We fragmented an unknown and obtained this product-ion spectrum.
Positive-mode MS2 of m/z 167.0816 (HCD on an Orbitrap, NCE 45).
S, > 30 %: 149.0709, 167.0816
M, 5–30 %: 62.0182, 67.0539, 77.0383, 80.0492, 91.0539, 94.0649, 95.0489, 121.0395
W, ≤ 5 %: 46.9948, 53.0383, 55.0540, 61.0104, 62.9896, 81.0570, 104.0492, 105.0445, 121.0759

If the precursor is [M+H]+, then M = 167.0816 - 1.0073 = 166.0743 Da.
Within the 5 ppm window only C8H10N2O2 is returned (error +0.6 ppm, RDBE 5).
So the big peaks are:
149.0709 C8H9N2O+, loss of water (H2O)
121.0759 C7H9N2+, loss of formic acid (or H2O + CO) (CH2O2)
121.0395 C6H5N2O+, loss of C2H6O
Fragments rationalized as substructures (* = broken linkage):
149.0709 *C(=O)c1n[nH]c2c1CCCC2
121.0759 *c1n[nH]c2c1CCCC2
The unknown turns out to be 4,5,6,7-Tetrahydro-1H-indazole-3-carboxylic acid; its formula is C8H10N2O2 and its SMILES is O=C(O)c1n[nH]c2c1CCCC2.
